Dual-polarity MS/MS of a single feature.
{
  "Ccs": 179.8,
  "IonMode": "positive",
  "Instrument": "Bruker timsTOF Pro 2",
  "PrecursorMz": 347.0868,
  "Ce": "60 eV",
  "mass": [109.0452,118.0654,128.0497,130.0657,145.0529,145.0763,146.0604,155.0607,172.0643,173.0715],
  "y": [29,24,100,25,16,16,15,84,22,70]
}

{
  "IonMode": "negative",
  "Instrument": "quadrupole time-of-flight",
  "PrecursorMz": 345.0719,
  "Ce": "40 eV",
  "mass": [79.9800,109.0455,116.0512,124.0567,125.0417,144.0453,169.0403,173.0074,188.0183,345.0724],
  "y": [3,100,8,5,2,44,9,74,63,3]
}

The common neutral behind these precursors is 346.0795 from 347.0868 as [M+H]+; 346.0792 from 345.0719 as [M-H]-.
Formula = C17H15FN2O3S
Fragments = from the [M-H]- precursor, 188.0183 C7H7FNO2S-; 173.0074 C7H6FO2S-; 144.0453 C9H6NO-; 109.0455 C7H6F-
Smiles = Cc1cc(F)ccc1S(=O)(=O)NCc1cc(=O)[nH]c2ccccc12
Name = 4-fluoro-2-methyl-N-[(2-oxo-1,2-dihydroquinolin-4-yl)methyl]benzene-1-sulfonamide
